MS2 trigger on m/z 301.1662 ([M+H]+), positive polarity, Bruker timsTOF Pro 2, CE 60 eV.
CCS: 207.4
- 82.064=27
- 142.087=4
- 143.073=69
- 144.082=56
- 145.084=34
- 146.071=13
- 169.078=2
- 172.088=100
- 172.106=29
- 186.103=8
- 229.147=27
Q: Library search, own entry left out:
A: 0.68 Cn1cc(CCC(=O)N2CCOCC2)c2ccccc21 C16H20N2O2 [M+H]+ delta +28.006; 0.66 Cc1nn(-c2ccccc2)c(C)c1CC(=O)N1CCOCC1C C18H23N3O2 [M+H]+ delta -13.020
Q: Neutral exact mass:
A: 300.1586
Q: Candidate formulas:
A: C16H20N4O2 (+1.0 ppm), C13H21FN4O3 (-2.8 ppm), C8H24N6O4S (+3.2 ppm), C11H20F4N4O (+5.3 ppm), C16H25FO2S (+10.0 ppm); 27 CHNOPSFCl formulas within 10 ppm
Q: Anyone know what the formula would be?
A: C16H20N4O2
Q: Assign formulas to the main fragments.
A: 186.103 C11H12N3+; 172.088 C10H10N3+; 146.071 C8H8N3+; 142.087 C7H12NO2+; 82.064 C5H8N+
Q: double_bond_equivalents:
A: 9
Q: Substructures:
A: amide; methoxy; pyridine; piperidine; pyrazole
Q: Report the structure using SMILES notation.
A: n1ccc(-c2cc(C3CCN(C(=O)COC)CC3)n[nH]2)cc1
